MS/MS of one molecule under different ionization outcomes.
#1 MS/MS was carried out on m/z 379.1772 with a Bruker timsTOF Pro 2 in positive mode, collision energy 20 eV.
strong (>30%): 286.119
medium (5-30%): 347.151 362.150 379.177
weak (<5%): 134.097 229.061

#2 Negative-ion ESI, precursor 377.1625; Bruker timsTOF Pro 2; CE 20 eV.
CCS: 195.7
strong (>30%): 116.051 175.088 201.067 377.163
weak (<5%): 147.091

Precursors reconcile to 378.1699 from 379.1772 as [M+H]+; 378.1698 from 377.1625 as [M-H]-.
Elemental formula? C21H22N4O3. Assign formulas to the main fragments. from the [M+H]+ precursor, 362.150 C21H20N3O3+; 347.151 C20H19N4O2+; 286.119 C15H16N3O3+. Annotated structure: COC(=O)c1cc(C(=O)NC(C)CNc2ccccc2)n(-c2ccccc2)n1. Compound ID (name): methyl 1-phenyl-5-{[1-(phenylamino)propan-2-yl]carbamoyl}-1H-pyrazole-3-carboxylate.
